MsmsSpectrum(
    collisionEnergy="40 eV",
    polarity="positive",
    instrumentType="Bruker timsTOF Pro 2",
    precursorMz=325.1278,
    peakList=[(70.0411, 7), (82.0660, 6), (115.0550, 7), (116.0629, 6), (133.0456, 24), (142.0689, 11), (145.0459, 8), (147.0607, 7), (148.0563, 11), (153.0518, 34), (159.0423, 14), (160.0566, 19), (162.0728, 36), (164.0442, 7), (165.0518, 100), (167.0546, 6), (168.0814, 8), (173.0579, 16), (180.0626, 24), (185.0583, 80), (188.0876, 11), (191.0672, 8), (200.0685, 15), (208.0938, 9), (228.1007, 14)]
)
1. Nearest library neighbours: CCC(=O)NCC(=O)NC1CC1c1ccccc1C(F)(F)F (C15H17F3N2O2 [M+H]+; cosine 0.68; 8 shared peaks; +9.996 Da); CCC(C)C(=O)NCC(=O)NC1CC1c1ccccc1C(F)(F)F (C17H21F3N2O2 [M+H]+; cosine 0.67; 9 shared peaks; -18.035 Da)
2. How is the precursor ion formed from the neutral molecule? [M+H]+
3. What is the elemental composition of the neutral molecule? C15H15F3N4O
4. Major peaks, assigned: 228.1007 C12H13F3N+, 200.0685 C10H9F3N+, 185.0583 C10H8F3+, 173.0579 C9H8F3+, 159.0423 C8H6F3+, 147.0607 C10H8F+, 82.0660 C5H8N+, 70.0411 C2H4N3+
5. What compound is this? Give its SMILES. CC(C(=O)NC1CC1c1ccccc1C(F)(F)F)n1cncn1
